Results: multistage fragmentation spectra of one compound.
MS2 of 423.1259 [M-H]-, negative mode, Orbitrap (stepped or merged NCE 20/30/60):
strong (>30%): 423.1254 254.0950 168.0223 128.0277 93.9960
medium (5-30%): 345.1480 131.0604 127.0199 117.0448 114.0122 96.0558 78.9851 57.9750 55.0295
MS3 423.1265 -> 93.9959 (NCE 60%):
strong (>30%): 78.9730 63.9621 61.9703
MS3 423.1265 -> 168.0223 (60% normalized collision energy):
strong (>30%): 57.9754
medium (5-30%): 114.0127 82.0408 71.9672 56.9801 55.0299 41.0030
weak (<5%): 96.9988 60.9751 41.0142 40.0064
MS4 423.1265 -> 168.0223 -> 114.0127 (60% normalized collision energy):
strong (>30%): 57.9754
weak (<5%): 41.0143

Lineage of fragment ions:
C17H23N6O3S2- -(C16H19N5OS)-> CH4NO2S-
Give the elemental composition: C17H24N6O3S2
SMILES: Cc1nnc(SCC(=O)Nc2ccccc2N2CCN(S(C)(=O)=O)CC2)n1C
Which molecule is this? 2-[(4,5-dimethyl-4H-1,2,4-triazol-3-yl)sulfanyl]-N-{2-[4-(methylsulfonyl)-1-piperazinyl]phenyl}acetamide
